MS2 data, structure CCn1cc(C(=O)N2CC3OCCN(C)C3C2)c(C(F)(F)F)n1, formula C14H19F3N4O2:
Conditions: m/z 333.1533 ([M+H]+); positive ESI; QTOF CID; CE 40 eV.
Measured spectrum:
# Abundant, above 30% of base peak
163.0121 [C5H2F3N2O+], 191.0434 [C7H6F3N2O+]
